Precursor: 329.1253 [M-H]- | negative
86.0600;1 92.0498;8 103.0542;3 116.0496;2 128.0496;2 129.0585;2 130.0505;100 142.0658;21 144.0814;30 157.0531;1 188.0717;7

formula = C16H18N4O4
smiles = O=C(Cc1nnn(-c2ccccc2)c1C)N1CCOCC1C(=O)O
instrument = Bruker timsTOF Pro 2
collision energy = 40 eV
ccs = 176.1
